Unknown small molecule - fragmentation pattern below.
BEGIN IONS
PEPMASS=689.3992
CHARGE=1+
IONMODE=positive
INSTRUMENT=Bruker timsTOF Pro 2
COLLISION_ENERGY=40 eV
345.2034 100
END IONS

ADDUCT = [2M+H]+
NEUTRAL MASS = 344.1961
PRECURSOR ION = C34H49N12O4+
FRAGMENTS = 345.2034 C17H25N6O2+
FORMULA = C17H24N6O2
RDBE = 9
GROUPS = amide
SMILES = Cc1cc(C(=O)NC2CCCCC2Cc2nn(C)c(=O)n2C)cnn1
